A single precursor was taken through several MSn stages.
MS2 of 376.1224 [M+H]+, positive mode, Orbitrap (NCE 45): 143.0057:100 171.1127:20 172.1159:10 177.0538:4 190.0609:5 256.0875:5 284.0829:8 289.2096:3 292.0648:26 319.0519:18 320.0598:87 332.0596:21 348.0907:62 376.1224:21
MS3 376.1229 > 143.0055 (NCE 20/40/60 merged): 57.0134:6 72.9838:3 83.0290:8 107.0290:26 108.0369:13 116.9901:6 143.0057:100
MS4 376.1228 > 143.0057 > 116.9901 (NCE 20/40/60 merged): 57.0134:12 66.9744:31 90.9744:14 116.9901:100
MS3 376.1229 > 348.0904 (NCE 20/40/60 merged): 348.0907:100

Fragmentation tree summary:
C19H20ClFN3O2+ -(C12H15N3O2)-> C7H5ClF+ -(C2H2)-> C5H3ClF+
C19H20ClFN3O2+ -(C2H4)-> C17H16ClFN3O2+
1. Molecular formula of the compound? C19H19ClFN3O2
2. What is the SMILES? CCOc1cc2ncnc(NCc3c(F)cccc3Cl)c2cc1OCC
3. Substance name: N-(2-chloro-6-fluorobenzyl)-6,7-diethoxyquinazolin-4-amine
